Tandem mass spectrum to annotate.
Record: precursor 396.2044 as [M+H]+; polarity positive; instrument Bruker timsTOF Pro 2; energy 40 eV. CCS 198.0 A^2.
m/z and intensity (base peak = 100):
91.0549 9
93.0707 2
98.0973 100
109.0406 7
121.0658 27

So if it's [M+H]+, the molecule itself is 396.2044 - 1.0073 = 395.1971 Da.
Only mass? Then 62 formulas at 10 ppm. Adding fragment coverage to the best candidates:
C18H26FN5O4 +0.6 ppm, 100%
C19H30N3O4P -0.7 ppm, 100%
C20H30ClN3O3 -1.1 ppm, 100%
C15H27F2N5O5 -2.3 ppm, 100%
C21H25N5O3 +3.5 ppm, 100%
Fragment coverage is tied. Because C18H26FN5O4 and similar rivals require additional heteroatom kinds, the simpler C21H25N5O3 is chosen (+3.5 ppm; RDBE 12).
Assigned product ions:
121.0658 C8H9O+, loss of C13H17N5O2
109.0406 C5H5N2O+, loss of C16H21N3O2
98.0973 C6H12N+, loss of C15H14N4O3
91.0549 C7H7+, loss of C14H19N5O3; benzyl/tropylium
Interpreted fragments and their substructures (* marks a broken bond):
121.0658 *Cc1ccccc1OC
98.0973 *C1CCCCCN1*
91.0549 *Cc1ccccc1*
Formula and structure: C21H25N5O3; COc1ccccc1CC(=O)N1CCCCCC1c1noc(-c2cnn(C)c2)n1
